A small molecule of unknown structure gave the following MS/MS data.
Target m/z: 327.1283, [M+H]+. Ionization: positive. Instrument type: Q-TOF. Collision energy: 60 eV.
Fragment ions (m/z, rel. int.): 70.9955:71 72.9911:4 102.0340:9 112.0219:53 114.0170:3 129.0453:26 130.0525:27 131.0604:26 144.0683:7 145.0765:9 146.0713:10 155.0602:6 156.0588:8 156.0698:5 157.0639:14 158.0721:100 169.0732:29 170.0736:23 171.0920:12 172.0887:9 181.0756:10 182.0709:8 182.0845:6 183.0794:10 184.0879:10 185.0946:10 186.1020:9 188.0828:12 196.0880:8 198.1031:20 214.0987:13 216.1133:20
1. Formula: C17H18N4OS
2. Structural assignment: Cc1nc(COC2CCN(c3ccnc4ccncc34)C2)cs1
